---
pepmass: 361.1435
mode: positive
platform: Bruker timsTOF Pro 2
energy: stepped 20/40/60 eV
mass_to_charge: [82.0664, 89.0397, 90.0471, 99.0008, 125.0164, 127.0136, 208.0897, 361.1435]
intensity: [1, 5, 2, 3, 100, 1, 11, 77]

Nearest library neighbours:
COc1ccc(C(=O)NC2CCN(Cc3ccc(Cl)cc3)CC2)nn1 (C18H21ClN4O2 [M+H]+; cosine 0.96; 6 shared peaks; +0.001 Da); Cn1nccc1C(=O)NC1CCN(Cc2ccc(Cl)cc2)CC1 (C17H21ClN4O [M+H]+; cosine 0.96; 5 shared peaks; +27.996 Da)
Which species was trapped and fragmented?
[M+H]+
What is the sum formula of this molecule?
C18H21ClN4O2
Can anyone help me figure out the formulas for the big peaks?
208.0897 C12H15ClN+, 125.0164 C7H6Cl+, 89.0397 C7H5+
How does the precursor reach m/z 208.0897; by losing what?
C6H7N3O2
Diagnostic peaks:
125.0164 = chlorobenzyl
Structure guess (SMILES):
Cn1nc(C(=O)NC2CCN(Cc3ccc(Cl)cc3)CC2)ccc1=O
Can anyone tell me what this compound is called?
N-{1-[(4-chlorophenyl)methyl]piperidin-4-yl}-1-methyl-6-oxo-1,6-dihydropyridazine-3-carboxamide
